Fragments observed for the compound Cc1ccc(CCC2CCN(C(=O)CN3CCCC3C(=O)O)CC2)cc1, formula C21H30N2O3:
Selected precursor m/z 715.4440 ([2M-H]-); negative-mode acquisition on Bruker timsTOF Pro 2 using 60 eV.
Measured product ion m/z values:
# m/z (Th)	intensity	annotation
110.0595	19	C6H8NO-
126.0560	84	C6H8NO2-
154.0507	38	C7H8NO3-
357.2171	100	C21H29N2O3-
Collision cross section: 270.9
